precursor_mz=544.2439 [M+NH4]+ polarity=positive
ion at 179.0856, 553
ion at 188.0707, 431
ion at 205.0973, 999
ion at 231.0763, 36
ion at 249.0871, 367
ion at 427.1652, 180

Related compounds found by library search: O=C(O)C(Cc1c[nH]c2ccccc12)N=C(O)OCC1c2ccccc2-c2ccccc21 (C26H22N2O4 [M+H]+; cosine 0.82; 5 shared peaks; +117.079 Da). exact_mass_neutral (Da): 526.2104. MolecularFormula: C31H30N2O6. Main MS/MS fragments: 205.0973 C11H13N2O2+, 188.0707 C11H10NO2+, 179.0856 C14H11+. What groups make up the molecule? carboxylic acid; carbamate; benzene ring; indole. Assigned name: Fmoc-D-Trp(Boc)-OH. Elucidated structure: CC(C)(C)OC(=O)n1cc(CC(NC(=O)OCC2c3ccccc3-c3ccccc32)C(=O)O)c2ccccc21. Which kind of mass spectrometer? Orbitrap ID-X. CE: 15% (normalized).
